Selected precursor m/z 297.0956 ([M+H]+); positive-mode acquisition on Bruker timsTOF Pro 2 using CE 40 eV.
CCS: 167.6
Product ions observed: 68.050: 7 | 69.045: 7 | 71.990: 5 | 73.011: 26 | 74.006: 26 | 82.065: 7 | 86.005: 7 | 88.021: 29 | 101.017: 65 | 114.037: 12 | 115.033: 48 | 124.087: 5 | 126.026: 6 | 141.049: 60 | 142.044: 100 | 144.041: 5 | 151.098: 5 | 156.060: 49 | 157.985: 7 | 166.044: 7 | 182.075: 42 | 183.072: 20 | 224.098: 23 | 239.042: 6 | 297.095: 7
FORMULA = C11H16N6S2
SMILES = c1(C)nsc(N2CCN(c3nc(C)ns3)C(C)C2)n1
